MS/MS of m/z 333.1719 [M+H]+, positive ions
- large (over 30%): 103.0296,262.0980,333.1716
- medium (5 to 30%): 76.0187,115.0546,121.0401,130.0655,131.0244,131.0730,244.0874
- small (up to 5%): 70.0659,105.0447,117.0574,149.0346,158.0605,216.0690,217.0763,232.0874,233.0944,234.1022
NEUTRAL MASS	332.1637
FORMULA	C20H20N4O
NEUTRAL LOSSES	C4H9N (pyrrolidine) to 262.0980
DIAGNOSTIC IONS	70.0659 = pyrrolinium (proline/pyrrolidine immonium)
SMILES	N#Cc1ccc(C(=O)N2CCc3c(CN4CCCC4)cccc32)nc1
INSTRUMENT	Bruker timsTOF Pro 2
COLLISION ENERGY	stepped 20/40/60 eV
CCS	191.3
